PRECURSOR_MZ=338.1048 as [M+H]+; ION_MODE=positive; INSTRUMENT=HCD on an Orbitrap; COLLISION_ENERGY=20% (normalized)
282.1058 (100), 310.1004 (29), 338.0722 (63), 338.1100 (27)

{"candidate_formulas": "C11H20ClN5O3S (0.0 ppm), C17H12FN5O2 (+0.1 ppm), C18H16N3O2P (-1.5 ppm), C9H22ClFN3O5P (+1.7 ppm), C11H18Cl2FN7 (-2.8 ppm); 36 CHNOPSFCl formulas within 5 ppm", "formula": "C17H12FN5O2"}
